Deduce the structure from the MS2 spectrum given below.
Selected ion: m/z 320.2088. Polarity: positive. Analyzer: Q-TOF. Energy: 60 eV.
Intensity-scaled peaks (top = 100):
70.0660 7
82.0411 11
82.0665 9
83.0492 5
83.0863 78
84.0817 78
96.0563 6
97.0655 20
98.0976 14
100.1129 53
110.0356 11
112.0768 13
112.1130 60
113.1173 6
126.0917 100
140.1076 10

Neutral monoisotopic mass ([M+H]+): 320.2088 - 1.0073 = 319.2015 Da
Of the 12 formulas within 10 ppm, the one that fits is C16H25N5O2 (+2.2 ppm, RDBE 7).
Assign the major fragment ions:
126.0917 C7H12NO+, loss of C9H14N4O
112.1130 C7H14N+, loss of C9H12N4O2
112.0768 C6H10NO+, loss of C10H16N4O
110.0356 C4H4N3O+, loss of C12H22N2O
100.1129 C6H14N+, loss of C10H12N4O2
98.0976 C6H12N+, loss of C10H14N4O2
97.0655 C6H9O+, loss of C10H17N5O
84.0817 C5H10N+, loss of C11H16N4O2; tetrahydropyridinium (piperidine type)
83.0863 C6H11+, loss of C10H15N5O2
Output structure O=C(C1CCCN(C(=O)Nc2cn[nH]c2)C1)N1CCC(C)CC1, formula C16H25N5O2.
Note: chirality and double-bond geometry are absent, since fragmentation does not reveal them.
